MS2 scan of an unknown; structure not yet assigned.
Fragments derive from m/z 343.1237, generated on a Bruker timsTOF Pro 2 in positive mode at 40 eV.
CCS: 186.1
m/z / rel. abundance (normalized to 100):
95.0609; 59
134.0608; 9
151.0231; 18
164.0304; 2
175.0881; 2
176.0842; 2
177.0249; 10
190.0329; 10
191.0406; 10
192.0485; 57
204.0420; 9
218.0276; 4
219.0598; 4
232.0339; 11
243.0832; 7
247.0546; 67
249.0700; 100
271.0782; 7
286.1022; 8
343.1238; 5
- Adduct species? [M+H]+
- Calculate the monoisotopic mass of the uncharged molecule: 342.1150
- What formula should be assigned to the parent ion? C17H19N4O2S+
- MS2 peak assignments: 249.0700 C12H13N2O2S+; 247.0546 C12H11N2O2S+; 219.0598 C11H11N2OS+; 218.0276 C11H8NO2S+; 192.0485 C10H10NOS+; 190.0329 C10H8NOS+; 95.0609 C5H7N2+
- Which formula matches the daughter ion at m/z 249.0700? C12H13N2O2S+
- Name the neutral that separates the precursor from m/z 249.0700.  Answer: C5H6N2
- Give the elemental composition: C17H18N4O2S
- Equivalents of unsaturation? 11
- Which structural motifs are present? amide; methoxy; benzene ring; pyrazole; thiazole
- Name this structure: 2-(4-methoxyphenyl)-N-methyl-N-[(1-methyl-1H-pyrazol-4-yl)methyl]-1,3-thiazole-5-carboxamide
- Propose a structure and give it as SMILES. CN(Cc1cnn(C)c1)C(=O)c1cnc(-c2ccc(OC)cc2)s1
